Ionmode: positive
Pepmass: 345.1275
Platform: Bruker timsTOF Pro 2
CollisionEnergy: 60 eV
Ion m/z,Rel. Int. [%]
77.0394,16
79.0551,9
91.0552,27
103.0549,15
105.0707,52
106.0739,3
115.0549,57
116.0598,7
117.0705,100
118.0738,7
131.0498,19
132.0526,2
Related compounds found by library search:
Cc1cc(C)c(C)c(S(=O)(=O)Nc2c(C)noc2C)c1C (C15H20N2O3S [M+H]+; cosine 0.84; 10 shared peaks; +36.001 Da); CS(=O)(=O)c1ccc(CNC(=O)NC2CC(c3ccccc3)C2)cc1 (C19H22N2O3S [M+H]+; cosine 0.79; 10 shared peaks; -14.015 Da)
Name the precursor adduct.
[M+H]+
Formulas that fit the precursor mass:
C15H21FN2O4S (-1.1 ppm), C18H20N2O3S (+2.2 ppm), C10H24N4O5S2 (+4.1 ppm), C10H25ClN6OS2 (-5.1 ppm); 81 CHNOPSFCl formulas within 10 ppm
Which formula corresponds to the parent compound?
C18H20N2O3S
Class-specific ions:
91.0552 = benzyl/tropylium, 77.0394 = phenyl
Assigned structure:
NCc1ccc(CC(=O)NC2CS(=O)(=O)Cc3ccccc32)cc1
